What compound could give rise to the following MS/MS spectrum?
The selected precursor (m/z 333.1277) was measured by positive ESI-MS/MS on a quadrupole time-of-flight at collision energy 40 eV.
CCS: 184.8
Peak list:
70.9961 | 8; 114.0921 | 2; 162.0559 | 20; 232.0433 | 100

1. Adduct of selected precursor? [M+H]+
2. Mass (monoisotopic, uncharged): 332.1195
3. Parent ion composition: C17H21N2O3S+
4. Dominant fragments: 232.0433 C12H10NO2S+
5. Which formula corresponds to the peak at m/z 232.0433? C12H10NO2S+
6. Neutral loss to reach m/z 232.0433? C5H11NO
7. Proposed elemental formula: C17H20N2O3S
8. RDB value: 9
9. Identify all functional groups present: ester, alcohol, methoxy, tertiary amine, benzene ring, piperidine, thiazole
10. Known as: methyl 4-{4-[(4-hydroxypiperidin-1-yl)methyl]-1,3-thiazol-2-yl}benzoate
11. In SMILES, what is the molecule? COC(=O)c1ccc(-c2nc(CN3CCC(O)CC3)cs2)cc1
